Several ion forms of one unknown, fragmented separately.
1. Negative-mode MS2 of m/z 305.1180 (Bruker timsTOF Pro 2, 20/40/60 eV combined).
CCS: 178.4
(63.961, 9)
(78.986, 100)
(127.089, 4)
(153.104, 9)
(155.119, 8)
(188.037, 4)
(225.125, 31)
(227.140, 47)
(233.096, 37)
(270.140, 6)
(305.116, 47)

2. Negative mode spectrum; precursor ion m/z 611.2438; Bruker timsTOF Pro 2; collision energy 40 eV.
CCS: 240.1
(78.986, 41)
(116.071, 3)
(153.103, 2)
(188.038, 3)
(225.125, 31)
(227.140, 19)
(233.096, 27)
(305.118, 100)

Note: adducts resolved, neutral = 306.1253 from 305.1180 as [M-H]-, 306.1255 from 611.2438 as [2M-H]-.
1. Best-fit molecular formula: C12H22N2O5S
2. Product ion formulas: from the [M-H]- precursor, 233.096 C9H17N2O3S-, 227.140 C11H19N2O3-, 225.125 C11H17N2O3-, 153.104 C8H13N2O-, 78.986 CH3O2S-
3. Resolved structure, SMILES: S(C)(=O)(=O)N1CCCCC1C(=O)N(CC)CCC(=O)O
